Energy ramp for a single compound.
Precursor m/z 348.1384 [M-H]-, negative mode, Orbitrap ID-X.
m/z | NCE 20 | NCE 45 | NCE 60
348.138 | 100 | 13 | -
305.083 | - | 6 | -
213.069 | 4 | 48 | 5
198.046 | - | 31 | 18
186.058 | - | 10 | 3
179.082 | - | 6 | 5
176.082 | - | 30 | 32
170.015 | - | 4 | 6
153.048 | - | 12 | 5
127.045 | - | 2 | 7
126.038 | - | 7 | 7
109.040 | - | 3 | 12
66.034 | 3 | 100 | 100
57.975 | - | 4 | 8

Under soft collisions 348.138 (C17H22N3O3S-) leads; under hard collisions 66.034 (C4H4N-) leads.
FRAGMENTS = 213.069 C9H13N2O2S-; 198.046 C8H10N2O2S-; 153.048 C7H9N2S-; 66.034 C4H4N-
FORMULA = C17H23N3O3S
SMILES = COC(=O)c1nc(NC(=O)CCCn2cccc2)sc1CC(C)C
NAME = methyl 5-isobutyl-2-{[4-(1H-pyrrol-1-yl)butanoyl]amino}-1,3-thiazole-4-carboxylate
